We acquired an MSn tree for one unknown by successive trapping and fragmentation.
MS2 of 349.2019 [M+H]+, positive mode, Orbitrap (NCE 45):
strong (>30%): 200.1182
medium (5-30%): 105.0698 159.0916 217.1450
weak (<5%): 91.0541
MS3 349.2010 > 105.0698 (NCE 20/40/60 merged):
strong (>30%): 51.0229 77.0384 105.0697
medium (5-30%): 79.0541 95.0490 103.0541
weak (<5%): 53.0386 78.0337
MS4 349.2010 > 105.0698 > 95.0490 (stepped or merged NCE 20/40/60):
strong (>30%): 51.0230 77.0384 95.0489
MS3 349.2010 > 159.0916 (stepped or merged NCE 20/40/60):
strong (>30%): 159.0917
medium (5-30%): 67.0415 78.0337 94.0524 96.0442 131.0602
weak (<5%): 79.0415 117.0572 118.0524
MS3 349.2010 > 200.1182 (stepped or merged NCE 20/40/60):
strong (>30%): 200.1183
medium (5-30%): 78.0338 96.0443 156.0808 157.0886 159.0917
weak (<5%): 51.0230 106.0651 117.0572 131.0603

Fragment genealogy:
C21H25N4O+ -(C13H16N4O)-> C8H9+
C21H25N4O+ -(C9H11NO)-> C12H14N3+
MolecularFormula: C21H24N4O. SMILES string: Cc1nn(-c2ccccn2)c(C)c1CCNC(=O)CCc1ccccc1.
